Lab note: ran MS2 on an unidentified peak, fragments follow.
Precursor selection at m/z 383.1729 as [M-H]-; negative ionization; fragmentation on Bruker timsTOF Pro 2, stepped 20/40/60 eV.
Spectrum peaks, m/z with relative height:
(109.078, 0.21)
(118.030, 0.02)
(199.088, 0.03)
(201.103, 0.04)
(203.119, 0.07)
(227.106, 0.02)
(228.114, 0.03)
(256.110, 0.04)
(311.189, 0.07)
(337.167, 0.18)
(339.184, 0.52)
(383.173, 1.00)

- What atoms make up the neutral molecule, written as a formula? C20H24N4O4
- Write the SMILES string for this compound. Cc1nn(C)c(C)c1C(=O)Nc1cccc(C(=O)N2CCCCC2C(=O)O)c1
